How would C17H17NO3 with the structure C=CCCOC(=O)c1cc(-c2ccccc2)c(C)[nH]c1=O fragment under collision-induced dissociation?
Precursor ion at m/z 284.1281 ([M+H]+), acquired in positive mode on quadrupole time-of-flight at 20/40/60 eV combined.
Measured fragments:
{212.0712, 100%}[C13H10NO2+] {129.0700, 35%} {128.0622, 15%} {115.0542, 8%} {156.0813, 5%}[C11H10N+] {127.0543, 5%} {157.0652, 4%} {184.0760, 3%}[C12H10NO+] {284.1284, 3%}[C17H18NO3+] {230.0813, 3%}[C13H12NO3+]
{169.0527, 2%}[C11H7NO+]
CCS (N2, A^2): 166.9
